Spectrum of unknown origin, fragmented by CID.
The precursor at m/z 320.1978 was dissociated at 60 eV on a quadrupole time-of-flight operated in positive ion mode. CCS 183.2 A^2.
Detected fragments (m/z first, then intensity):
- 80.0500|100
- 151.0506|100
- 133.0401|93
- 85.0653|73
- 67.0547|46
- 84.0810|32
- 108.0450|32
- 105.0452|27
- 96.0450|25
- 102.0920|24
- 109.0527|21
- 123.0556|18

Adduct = [M+H]+
Formula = C17H25N3O3
Groups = urea, pyridine
Smiles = O=C(NCc1ccnc(OC2CCCC2)c1)NCC1CCCO1
Name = 1-{[2-(cyclopentyloxy)pyridin-4-yl]methyl}-3-[(oxolan-2-yl)methyl]urea
